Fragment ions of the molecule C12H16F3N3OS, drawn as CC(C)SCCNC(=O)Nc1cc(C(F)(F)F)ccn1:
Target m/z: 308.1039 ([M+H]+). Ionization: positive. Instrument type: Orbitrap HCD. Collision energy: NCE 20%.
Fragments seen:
61.0106/7% <C2H5S+>; 103.0575/100% <C5H11S+>; 120.0841/11% <C5H14NS+>; 189.0271/36% <C7H4F3N2O+>; 232.0696/4% <C9H9F3N3O+>
